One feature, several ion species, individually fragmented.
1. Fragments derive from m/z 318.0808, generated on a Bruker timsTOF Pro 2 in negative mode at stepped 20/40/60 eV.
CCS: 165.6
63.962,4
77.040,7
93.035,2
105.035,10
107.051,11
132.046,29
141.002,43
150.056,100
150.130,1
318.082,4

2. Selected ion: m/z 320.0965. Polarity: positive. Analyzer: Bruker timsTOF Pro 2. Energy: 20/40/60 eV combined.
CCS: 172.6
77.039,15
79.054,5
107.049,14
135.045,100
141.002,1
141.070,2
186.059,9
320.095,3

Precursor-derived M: 319.0881 from 318.0808 as [M-H]-, 319.0892 from 320.0965 as [M+H]+.
FORMULA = C16H17NO4S
FRAGMENTS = from the [M+H]+ precursor, 186.059 C8H12NO2S+, 135.045 C8H7O2+, 107.049 C7H7O+, 79.054 C6H7+, 77.039 C6H5+
SMILES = Cc1ccc(C(=O)NCCS(=O)(=O)c2ccccc2)c(O)c1
